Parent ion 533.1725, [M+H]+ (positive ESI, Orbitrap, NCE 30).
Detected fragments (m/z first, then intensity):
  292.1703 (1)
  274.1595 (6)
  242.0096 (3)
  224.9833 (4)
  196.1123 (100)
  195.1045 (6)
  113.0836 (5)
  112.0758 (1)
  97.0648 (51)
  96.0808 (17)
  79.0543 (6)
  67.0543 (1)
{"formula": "C27H27F3N2O4S", "groups": "alcohol; aniline nitrogen; sulfonamide; benzene ring; trifluoromethyl", "name": "SMAP-2", "smiles": "O=S(=O)(NC1CCCC(N2c3ccccc3CCc3ccccc32)C1O)c1ccc(OC(F)(F)F)cc1"}
